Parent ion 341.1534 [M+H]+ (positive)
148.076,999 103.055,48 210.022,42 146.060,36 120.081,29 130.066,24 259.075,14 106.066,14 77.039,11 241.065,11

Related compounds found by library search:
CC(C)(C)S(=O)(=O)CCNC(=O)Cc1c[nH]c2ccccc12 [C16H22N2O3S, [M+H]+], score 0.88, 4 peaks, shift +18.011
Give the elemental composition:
C16H24N2O4S
Predicted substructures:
carboxylic acid; aniline nitrogen; sulfonamide; benzene ring
Give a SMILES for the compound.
CN(C1CCCCC1)S(=O)(=O)Nc1cccc(CCC(=O)O)c1
Which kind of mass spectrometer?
Bruker timsTOF Pro 2
CE:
20/40/60 eV combined
Collision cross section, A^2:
172.1
